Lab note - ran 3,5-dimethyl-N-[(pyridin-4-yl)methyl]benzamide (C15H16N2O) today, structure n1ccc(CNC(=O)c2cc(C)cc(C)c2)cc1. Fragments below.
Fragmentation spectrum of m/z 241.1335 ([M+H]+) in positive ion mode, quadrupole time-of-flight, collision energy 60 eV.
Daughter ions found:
**DOMINANT (>30%)** 77.038 [C6H5+] 79.054 103.054 [C8H7+] 105.070 [C8H9+]
**INTERMEDIATE (5-30%)** 80.049 [C5H6N+] 93.057 [C6H7N+]
**MINOR (<5%)** 92.049 [C6H6N+] 102.047 [C8H6+] 107.061 [C6H7N2+] 133.065 [C9H9O+]
